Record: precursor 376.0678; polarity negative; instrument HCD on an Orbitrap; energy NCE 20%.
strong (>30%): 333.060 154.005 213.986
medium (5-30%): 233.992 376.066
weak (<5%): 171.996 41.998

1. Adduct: [M-H]-
2. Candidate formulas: C11H14ClF2N9S (+0.3 ppm), C15H15ClF3N3O3 (-0.9 ppm), C11H16F5N5S2 (-4.4 ppm); 73 CHNOPSFCl formulas within 5 ppm
3. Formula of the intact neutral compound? C15H15ClF3N3O3
4. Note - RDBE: 8
5. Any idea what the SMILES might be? CCCCN1C(=O)NC(NC(=O)c2cccc(Cl)c2)(C(F)(F)F)C1=O
